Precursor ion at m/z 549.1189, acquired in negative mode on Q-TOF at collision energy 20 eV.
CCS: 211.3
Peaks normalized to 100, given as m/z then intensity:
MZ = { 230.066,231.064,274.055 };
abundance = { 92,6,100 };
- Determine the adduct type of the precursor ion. [2M-H]-
- Which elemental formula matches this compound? C11H14FNO4S
- SMILES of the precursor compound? CCN(CC)S(=O)(=O)c1ccc(F)c(C(=O)O)c1
- Known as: 5-(diethylsulfamoyl)-2-fluorobenzoic acid
